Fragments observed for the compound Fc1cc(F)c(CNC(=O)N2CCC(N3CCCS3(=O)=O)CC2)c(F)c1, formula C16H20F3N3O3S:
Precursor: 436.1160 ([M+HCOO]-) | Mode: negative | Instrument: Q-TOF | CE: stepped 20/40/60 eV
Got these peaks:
m/z,I(rel),Annotation
436.117,138,
390.110,625,C16H19F3N3O3S-
370.105,1000,C16H18F2N3O3S-
343.094,46,
228.083,70,
131.012,72,C6H2F3-
120.012,165,C3H6NO2S-
90.986,133,C2H3O2S-
Ion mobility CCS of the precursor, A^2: 191.7
